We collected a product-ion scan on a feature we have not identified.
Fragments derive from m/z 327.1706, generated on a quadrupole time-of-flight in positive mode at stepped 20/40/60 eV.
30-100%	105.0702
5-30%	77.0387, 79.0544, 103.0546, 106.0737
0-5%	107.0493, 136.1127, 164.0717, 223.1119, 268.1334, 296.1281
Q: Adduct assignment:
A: [M+H]+
Q: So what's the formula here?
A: C19H22N2O3
Q: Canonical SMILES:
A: Cc1ccccc1CN(C)C(=O)CNC(=O)COc1ccccc1
